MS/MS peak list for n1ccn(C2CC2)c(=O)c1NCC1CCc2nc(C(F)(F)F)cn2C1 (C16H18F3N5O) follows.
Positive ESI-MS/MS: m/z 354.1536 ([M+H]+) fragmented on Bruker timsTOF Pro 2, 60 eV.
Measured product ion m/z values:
136.0526 51
149.0335 41 C5H4F3N2+
150.0669 86 C7H8N3O+
162.0672 69 C8H8N3O+
163.0687 61
164.0828 88 C8H10N3O+
168.0508 42
183.0738 100
Ion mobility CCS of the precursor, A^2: 172.7
